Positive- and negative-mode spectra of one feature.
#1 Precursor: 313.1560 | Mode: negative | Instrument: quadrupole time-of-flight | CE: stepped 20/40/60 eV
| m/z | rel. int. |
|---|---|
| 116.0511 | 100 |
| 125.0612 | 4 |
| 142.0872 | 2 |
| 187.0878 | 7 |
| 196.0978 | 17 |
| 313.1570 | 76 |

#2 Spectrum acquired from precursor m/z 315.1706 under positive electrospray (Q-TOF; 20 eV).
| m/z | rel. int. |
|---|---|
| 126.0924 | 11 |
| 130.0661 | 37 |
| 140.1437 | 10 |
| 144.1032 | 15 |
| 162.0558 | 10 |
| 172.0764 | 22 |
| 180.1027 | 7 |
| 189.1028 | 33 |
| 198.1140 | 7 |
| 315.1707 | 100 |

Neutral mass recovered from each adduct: 314.1633 from 313.1560 as [M-H]-, 314.1633 from 315.1706 as [M+H]+.
- MolecularFormula: C18H22N2O3
- What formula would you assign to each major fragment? from the [M-H]- precursor, 196.0978 C10H14NO3-; 187.0878 C11H11N2O-; 125.0612 C7H9O2-; 116.0511 C8H6N-
- Assigned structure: c1cn(CCC(=O)NC2CCC(C(=O)O)CC2)c2ccccc12
